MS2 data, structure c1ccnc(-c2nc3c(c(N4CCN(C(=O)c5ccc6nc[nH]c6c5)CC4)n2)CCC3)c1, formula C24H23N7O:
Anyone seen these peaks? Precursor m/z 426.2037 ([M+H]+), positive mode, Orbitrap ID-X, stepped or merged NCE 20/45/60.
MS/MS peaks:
S > 30 %	145.0394	282.1712
M 5–30 %	135.0551	239.1290	426.2032
W ≤ 5 %	117.0446	160.1118	161.1153	196.0868	213.1134	348.1083
